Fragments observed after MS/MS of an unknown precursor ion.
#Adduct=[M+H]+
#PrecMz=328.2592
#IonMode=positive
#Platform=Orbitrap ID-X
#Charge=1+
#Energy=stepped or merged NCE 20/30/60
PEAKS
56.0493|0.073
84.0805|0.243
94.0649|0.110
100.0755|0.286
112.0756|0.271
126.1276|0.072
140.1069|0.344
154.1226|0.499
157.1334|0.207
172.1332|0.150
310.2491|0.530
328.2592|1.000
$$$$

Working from [M+H]+: M = 328.2592 - 1.0073 = 327.2519 Da.
There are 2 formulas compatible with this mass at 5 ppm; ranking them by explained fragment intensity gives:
C17H33N3O3 -0.8 ppm, 100%
C10H30FN9O2 +3.9 ppm, 0%
Top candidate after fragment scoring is C17H33N3O3 at -0.8 ppm with RDBE 3.
Fragment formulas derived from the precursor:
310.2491 C17H32N3O2+, loss of water (H2O)
172.1332 C9H18NO2+, loss of C8H16N2O
157.1334 C8H17N2O+, loss of C9H17NO2
154.1226 C9H16NO+, loss of C8H18N2O2
140.1069 C8H14NO+, loss of C9H20N2O2
112.0756 C6H10NO+, loss of C11H24N2O2
100.0755 C5H10NO+, loss of C12H24N2O2; methylene-morpholinium
94.0649 C6H8N+, loss of C11H26N2O3
84.0805 C5H10N+, loss of C12H24N2O3; tetrahydropyridinium (piperidine type)
Verdict: C(C)(C)N1CCC(C(=O)NCC(C)(O)CN2CCOCC2)CC1 (formula C17H33N3O3).
